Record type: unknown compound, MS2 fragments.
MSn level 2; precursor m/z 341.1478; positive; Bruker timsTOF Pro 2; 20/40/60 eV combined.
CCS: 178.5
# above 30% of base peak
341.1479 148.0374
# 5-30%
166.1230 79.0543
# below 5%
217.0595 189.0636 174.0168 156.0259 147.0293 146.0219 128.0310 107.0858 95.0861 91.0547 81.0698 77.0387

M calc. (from [M+H]+): 341.1478 - 1.0073 = 340.1405 Da
62 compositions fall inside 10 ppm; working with C17H19F3N2O2 (+1.9 ppm; RDBE 8).
Major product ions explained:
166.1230 C10H16NO+, loss of C7H4F3NO
148.0374 C6H5F3N+, loss of C11H15NO2
128.0310 C6H4F2N+, loss of C11H16FNO2
107.0858 C8H11+, loss of C9H9F3N2O2
79.0543 C6H7+, loss of C11H13F3N2O2
Matched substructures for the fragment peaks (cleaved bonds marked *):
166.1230 *N1CCOC2(CC3CCC2C3)C1
148.0374 *c1ccncc1C(F)(F)F
107.0858 *CC1(*)CC2CCC1C2
79.0543 *CC1CCC(*)C1
Spectrum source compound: O=C(c1ccncc1C(F)(F)F)N1CCOC2(CC3CCC2C3)C1, C17H19F3N2O2.
